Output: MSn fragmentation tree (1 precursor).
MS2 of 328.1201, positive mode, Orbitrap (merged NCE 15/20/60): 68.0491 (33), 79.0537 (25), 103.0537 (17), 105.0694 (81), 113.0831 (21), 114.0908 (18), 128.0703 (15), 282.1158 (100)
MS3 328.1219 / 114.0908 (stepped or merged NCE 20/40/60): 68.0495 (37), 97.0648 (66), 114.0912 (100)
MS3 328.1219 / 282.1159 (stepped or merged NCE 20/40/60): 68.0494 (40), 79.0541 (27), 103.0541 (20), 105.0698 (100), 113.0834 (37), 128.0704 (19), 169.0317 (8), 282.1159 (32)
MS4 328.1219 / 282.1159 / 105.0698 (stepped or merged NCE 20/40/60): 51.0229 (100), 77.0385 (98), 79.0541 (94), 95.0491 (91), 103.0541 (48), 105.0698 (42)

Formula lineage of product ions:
C15H22NO5S+, minus C9H10O4S gives C6H12NO+
C15H22NO5S+, minus CH2O2 gives C14H20NO3S+, minus C6H11NO3S gives C8H9+
Which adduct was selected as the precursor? [M+H]+. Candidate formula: C15H21NO5S. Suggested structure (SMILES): CCc1ccccc1S(=O)(=O)NC(CC1CCOC1)C(=O)O.
